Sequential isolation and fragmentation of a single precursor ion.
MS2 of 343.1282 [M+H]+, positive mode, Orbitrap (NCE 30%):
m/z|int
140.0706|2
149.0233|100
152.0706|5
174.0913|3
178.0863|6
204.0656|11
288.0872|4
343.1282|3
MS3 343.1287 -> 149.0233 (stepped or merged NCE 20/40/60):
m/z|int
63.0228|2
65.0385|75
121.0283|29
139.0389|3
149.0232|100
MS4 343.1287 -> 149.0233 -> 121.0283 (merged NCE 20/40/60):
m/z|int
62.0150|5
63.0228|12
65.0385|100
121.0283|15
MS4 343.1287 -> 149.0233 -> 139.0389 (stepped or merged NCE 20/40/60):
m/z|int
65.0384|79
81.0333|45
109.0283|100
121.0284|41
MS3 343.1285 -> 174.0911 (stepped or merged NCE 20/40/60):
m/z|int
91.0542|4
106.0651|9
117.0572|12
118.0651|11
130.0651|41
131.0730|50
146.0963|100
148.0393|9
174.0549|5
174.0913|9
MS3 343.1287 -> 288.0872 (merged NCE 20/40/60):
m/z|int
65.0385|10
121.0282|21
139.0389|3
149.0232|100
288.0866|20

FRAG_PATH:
C18H19N2O5+ -(C10H14N2O2)-> C8H5O3+ -(CO)-> C7H5O2+
Formula: C18H18N2O5
Smiles: Cc1cc(OC2CN(C(=O)c3ccc4c(c3)OCO4)C2)cc(=O)n1C
